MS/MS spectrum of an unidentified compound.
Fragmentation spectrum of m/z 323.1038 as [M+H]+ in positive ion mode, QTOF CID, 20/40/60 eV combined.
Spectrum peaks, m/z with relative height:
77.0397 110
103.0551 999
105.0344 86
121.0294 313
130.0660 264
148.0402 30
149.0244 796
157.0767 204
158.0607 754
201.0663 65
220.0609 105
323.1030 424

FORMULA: C18H14N2O4
SMILES: O=C(O)c1cccc(C(=O)NCc2coc(-c3ccccc3)n2)c1
